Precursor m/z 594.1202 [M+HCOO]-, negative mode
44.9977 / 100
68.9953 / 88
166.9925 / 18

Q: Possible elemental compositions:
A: C24H21F6NO7 (-0.4 ppm), C20H28F4NO8PS (+1.9 ppm), C14H25ClF5N7O6S (+4.4 ppm); 303 CHNOPSFCl formulas within 5 ppm
Q: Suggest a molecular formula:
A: C24H21F6NO7
Q: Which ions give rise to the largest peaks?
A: 68.9953 CF3-, 44.9977 CHO2-
Q: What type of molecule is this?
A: Organoheterocyclic compounds / Benzodioxoles
Q: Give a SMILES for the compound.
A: O=C(OC(C(F)(F)F)C(F)(F)F)N1CCC(C(O)(c2ccc3c(c2)OCO3)c2ccc3c(c2)OCO3)CC1
Q: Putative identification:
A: KML-29
Q: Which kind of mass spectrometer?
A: Orbitrap ID-X
Q: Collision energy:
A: 60% (normalized)
